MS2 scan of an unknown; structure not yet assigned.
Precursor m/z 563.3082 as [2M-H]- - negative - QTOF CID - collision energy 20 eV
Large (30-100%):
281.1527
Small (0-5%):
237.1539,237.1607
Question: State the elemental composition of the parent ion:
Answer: C28H43N4O8-
Question: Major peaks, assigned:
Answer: 237.1607 C13H21N2O2-
Question: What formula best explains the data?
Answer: C14H22N2O4
Question: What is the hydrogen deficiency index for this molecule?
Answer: 5
Question: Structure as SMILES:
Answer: C1CC1(C(=O)O)C(=O)N1CCN(C(=O)C(C)(C)C)CC1
